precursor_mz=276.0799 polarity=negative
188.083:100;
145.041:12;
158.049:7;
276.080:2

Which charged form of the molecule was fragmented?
[M-H]-
Which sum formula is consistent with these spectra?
C13H15N3O2S
Key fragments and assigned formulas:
188.083 C10H10N3O-, 158.049 C9H6N2O-, 145.041 C8H5N2O-
Structure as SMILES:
CSCC(=O)N(C)Cc1nc2ccccc2c(=O)[nH]1
What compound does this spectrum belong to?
N-methyl-2-(methylsulfanyl)-N-[(4-oxo-3,4-dihydroquinazolin-2-yl)methyl]acetamide
Instrument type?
Bruker timsTOF Pro 2
Which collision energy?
20/40/60 eV combined
Collision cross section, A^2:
164.4
